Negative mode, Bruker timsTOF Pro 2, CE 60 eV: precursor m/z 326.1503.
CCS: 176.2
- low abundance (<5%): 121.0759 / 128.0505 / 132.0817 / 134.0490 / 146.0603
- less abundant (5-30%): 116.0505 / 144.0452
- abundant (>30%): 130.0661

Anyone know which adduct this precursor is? [M-H]-
Give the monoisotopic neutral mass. 327.1583
Which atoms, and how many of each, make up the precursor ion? C18H20N3O3-
Major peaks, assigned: 144.0452 C9H6NO-; 132.0817 C9H10N-; 130.0661 C9H8N-; 128.0505 C9H6N-; 116.0505 C8H6N-
m/z 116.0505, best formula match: C8H6N-
What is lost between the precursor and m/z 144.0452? C9H14N2O2
Chemical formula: C18H21N3O3
Count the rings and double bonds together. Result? 10
Which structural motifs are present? carboxylic acid, amide, benzene ring, pyrazole
What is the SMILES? Cc1nn(C)c(C)c1CC(=O)N1CC(CC(=O)O)c2ccccc21
